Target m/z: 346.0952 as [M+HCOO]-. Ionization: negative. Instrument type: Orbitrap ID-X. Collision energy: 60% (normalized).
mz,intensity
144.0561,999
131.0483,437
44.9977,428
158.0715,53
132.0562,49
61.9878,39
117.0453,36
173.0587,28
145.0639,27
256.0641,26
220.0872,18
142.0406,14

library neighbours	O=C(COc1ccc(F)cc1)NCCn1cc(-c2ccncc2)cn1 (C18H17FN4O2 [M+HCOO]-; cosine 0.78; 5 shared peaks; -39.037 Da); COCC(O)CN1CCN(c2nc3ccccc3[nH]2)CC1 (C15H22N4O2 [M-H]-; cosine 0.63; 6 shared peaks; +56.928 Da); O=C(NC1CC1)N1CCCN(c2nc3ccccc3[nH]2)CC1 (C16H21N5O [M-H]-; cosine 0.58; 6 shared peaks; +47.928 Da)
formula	C16H16ClN3O
precursor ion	C17H17ClN3O3-
fragments	158.0715 C9H8N3-; 144.0561 C8H6N3-; 131.0483 C7H5N3-
groups	alcohol, benzene ring, imidazole, aryl chloride
smiles	OCCNc1nc2ccccc2n1Cc1cccc(Cl)c1
